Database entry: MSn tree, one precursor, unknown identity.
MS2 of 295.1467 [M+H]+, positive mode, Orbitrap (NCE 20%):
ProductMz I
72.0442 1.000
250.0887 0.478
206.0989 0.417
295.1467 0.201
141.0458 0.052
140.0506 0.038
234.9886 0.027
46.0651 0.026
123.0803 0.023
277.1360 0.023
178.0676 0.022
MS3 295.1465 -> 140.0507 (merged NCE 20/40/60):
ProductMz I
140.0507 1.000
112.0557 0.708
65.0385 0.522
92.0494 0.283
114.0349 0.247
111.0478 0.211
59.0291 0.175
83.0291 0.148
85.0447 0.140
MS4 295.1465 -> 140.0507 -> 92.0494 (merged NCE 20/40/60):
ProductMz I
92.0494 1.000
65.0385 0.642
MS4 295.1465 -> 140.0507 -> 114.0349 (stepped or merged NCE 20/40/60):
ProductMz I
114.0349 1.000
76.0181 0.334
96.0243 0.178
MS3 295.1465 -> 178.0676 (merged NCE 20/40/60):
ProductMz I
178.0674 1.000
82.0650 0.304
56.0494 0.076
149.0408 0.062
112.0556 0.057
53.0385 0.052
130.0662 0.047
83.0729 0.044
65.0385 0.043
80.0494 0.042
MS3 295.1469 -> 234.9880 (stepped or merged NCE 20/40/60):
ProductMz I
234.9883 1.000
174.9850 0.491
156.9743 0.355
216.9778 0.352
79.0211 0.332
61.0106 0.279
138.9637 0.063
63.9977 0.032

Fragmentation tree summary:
C12H21F2N2O4+ -(C5H11NO2)-> C7H10F2NO2+
Question: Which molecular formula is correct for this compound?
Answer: C12H20F2N2O4
Question: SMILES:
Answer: CCOC(=O)C(F)(F)C1(O)CCN(C(=O)N(C)C)CC1
